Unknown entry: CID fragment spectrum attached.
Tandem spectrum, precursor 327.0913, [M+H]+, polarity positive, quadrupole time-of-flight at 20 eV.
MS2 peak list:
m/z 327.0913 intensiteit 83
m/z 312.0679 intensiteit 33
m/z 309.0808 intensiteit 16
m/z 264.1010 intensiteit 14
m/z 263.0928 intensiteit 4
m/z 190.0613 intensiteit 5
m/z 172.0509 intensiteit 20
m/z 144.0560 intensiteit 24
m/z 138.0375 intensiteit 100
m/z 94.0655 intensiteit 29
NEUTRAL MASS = 326.0837
NEUTRAL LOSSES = CH3 (a methyl radical) to 312.0679
FORMULA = C16H14N4O2S
SMILES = CS(=O)c1ccccc1NC(=O)c1cc(-n2cccn2)ccn1
